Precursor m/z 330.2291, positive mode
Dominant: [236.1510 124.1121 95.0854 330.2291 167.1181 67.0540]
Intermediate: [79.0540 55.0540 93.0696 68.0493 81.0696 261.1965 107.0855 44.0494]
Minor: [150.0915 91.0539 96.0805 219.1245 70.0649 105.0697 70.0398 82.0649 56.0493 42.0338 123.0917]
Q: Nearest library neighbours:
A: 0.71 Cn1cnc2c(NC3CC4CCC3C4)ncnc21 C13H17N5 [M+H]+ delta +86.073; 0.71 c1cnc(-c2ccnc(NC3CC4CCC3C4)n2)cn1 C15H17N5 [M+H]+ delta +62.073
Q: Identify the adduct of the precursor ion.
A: [M+H]+
Q: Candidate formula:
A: C18H27N5O
Q: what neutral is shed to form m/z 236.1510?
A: C7H10
Q: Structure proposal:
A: O=C(NC1CCCC12CC2)N1CC(Cn2cnnc2)C2(CCC2)C1
Q: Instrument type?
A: Orbitrap ID-X
Q: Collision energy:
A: NCE 20/30/60 merged
